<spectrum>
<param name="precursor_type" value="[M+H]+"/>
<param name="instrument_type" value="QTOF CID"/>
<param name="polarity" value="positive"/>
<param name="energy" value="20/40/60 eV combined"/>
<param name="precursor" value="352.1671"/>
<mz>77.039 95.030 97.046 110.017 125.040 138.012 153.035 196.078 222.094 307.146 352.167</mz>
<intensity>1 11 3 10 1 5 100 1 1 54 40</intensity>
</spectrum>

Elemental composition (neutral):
C17H22FN3O4
Any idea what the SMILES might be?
COc1ccc(F)cc1C(=O)N1CCN(C2(C(N)=O)CCOC2)CC1
